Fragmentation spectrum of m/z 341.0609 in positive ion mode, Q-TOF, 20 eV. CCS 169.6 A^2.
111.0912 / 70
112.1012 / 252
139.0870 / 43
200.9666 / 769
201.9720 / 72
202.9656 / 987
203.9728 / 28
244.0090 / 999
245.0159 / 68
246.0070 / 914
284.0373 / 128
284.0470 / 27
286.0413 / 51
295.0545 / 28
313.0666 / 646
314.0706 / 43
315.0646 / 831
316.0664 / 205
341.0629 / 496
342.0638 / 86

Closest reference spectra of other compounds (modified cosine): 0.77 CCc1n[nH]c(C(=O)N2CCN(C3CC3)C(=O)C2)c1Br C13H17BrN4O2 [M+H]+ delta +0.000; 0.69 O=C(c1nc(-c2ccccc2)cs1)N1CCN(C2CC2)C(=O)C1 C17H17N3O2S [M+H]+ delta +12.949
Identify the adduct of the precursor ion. [M+H]+
Monoisotopic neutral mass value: 340.0535
Give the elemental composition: C13H17BrN4O2
In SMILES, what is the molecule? CCn1cc(Br)c(C(=O)N2CCN(C3CC3)C(=O)C2)n1
